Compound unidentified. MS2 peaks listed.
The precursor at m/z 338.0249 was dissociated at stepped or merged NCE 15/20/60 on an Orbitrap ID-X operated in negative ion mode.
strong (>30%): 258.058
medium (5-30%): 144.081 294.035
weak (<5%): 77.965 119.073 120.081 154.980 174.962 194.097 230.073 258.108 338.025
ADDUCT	[M-H]-
FORMULA	C15H14ClNO4S
SMILES	Cc1ccc(NS(=O)(=O)c2ccc(Cl)c(C(=O)O)c2)cc1C
